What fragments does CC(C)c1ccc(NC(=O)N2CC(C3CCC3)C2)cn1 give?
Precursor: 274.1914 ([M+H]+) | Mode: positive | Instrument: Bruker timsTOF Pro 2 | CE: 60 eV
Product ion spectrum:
+++ > 30 %:
147.0560
++ 5–30 %:
163.0874	120.0321
CCS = 176.1
